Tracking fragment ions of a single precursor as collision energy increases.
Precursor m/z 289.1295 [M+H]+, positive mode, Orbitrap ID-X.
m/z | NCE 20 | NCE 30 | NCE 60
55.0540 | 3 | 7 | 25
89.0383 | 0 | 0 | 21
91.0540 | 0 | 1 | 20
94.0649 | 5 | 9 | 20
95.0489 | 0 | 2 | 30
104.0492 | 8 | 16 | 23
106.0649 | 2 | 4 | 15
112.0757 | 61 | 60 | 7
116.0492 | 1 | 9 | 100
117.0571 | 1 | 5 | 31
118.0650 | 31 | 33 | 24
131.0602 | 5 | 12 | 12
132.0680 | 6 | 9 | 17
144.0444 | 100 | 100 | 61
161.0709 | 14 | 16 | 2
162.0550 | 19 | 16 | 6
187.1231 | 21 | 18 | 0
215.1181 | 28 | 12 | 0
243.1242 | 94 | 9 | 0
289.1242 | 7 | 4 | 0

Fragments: 243.1242 C13H15N4O+, 112.0757 C6H10NO+, 55.0540 C4H7+
Formula: C14H16N4O3
Smiles: CC(C)C(NC(=O)c1cn(-c2ccccc2)nn1)C(=O)O
